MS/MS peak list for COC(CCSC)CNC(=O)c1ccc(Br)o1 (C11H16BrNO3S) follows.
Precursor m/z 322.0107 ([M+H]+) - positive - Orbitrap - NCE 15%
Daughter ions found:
mz,intensity,formula
289.985,100,C10H13BrNO2S+
241.981,27,C9H9BrNO2+
101.042,12,C5H9S+
322.011,6,C11H17BrNO3S+
61.011,5,C2H5S+
162.055,5,C9H8NO2+
172.924,4,C5H2BrO2+
158.944,4,
70.065,4,C4H8N+
